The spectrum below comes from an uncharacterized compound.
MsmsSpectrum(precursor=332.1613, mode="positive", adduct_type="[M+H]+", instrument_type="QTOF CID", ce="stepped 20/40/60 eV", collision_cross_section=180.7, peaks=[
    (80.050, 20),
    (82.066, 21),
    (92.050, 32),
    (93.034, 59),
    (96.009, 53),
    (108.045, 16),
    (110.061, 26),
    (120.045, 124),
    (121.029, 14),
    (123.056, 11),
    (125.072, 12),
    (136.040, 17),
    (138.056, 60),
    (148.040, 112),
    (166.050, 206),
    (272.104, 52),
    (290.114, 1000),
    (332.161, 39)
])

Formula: C17H21N3O4
Smiles: O=C(NCc1ccnc(OC(C)C)c1)c1ncoc1C1CCCO1
